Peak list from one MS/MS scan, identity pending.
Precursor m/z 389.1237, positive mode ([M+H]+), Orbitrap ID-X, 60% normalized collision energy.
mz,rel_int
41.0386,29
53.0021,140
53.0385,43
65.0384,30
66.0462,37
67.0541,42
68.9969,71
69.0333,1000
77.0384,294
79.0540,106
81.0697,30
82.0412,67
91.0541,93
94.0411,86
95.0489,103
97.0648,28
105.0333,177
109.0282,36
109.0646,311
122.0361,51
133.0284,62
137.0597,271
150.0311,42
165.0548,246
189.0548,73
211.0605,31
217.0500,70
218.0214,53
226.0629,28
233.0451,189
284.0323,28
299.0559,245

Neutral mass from [M+H]+: 389.1237 - 1.0073 = 388.1164 Da.
77 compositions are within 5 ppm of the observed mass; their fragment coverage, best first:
C13H20N6O6S -0.2 ppm, 100%
C20H20O8 +1.6 ppm, 100%
C14H13FN10O3 +2.1 ppm, 99%
C18H22F2O5S +2.1 ppm, 99%
C21H24O3S2 -0.7 ppm, 98%
Equal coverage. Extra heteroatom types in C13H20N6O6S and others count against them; C20H20O8 stands (+1.6 ppm, RDBE 11).
Explaining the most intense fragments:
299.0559 C16H11O6+, loss of C4H10O2
165.0548 C9H9O3+, loss of C11H12O5
137.0597 C8H9O2+, loss of C12H12O6
109.0646 C7H9O+, loss of C13H12O7
77.0384 C6H5+, loss of C14H16O8; phenyl
Record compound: 3-O-methylfunicone [C20H20O8] CC=Cc1occ(C(=O)c2c(OC)cc(OC)cc2C(=O)OC)c(=O)c1OC
Where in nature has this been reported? Talaromyces pinophilus
